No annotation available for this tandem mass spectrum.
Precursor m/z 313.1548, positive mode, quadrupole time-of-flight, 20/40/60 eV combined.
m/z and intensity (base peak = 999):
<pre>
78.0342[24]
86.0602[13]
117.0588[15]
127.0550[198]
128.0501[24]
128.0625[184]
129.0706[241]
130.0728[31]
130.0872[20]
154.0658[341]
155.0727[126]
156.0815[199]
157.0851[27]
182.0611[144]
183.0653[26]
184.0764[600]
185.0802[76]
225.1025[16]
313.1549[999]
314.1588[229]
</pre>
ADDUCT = [M+H]+
FORMULA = C18H20N2O3
SMILES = CC1COC(CO)CN1C(=O)c1cncc(-c2ccccc2)c1
NAME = [5-methyl-4-(5-phenylpyridine-3-carbonyl)morpholin-2-yl]methanol
